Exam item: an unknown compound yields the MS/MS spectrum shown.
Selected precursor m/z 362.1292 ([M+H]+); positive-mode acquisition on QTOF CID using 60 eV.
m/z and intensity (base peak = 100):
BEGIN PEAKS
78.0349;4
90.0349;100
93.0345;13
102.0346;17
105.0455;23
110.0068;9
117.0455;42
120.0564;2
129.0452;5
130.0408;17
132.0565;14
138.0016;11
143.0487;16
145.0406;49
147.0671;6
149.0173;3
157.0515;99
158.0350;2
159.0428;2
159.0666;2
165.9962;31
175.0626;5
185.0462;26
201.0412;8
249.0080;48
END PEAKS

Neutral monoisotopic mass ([M+H]+): 362.1292 - 1.0073 = 361.1219 Da
Q: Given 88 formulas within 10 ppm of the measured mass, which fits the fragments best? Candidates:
C14H24N3O4PS -1.6 ppm, 100%
C16H19N5O3S +2.9 ppm, 100%
C14H21FN3O5P +4.5 ppm, 100%
Tied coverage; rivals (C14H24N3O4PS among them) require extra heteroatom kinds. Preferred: C16H19N5O3S, +2.9 ppm, RDBE 10.
Subformula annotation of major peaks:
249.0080 C9H5N4O3S+, loss of C7H15N
185.0462 C9H5N4O+, loss of C7H15NO2S
175.0626 C8H7N4O+, loss of C8H13NO2S
157.0515 C8H5N4+, loss of C8H15NO3S
147.0671 C7H7N4+, loss of C9H13NO3S
138.0016 C6H4NOS+, loss of C10H16N4O2
110.0068 C5H4NS+, loss of C11H16N4O3
93.0345 C6H5O+, loss of C10H15N5O2S
78.0349 C5H4N+, loss of C11H16N4O3S
Product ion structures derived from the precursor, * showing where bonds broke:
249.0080 *C(=O)c1nc2n(n1)-c1ccccc1S(=O)(=O)N2
Final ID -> O=C(NC1CCCCCC1)c1nc2n(n1)-c1ccccc1S(=O)(=O)N2 | C16H19N5O3S
